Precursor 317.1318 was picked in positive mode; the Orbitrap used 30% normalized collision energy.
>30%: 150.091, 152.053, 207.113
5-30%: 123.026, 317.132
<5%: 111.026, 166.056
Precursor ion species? [M+H]+. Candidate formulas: C17H20N2O2S (-0.1 ppm), C15H22FO4P (+1.7 ppm), C14H24ClF3S (+1.9 ppm), C11H26Cl2N4S (-3.2 ppm), C12H15F3N6O (-4.5 ppm); 25 CHNOPSFCl formulas within 5 ppm. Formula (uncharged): C17H20N2O2S. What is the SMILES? O(CC)c1ccc(NC(=O)CN2CCc3sccc3C2)cc1.
